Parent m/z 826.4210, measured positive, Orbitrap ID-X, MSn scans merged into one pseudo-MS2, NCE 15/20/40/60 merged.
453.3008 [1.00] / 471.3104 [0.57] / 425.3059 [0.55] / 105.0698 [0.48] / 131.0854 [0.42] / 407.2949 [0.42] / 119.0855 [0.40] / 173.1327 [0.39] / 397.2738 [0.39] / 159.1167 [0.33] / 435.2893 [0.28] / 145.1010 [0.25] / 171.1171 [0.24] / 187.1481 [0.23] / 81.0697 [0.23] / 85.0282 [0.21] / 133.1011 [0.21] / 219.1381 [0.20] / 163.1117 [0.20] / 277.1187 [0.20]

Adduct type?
[M+NH4]+
Elemental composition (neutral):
C41H60O16
Identify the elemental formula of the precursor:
C41H64NO16+
What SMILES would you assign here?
C=C1CCC2(C(=O)OC3OC(CO)C(O)C(O)C3O)CCC3(C)C(=CCC4C5(C)CC(O)C(OC6OC(C(=O)O)C(O)C(O)C6O)C(C)(C=O)C5CCC43C)C2C1
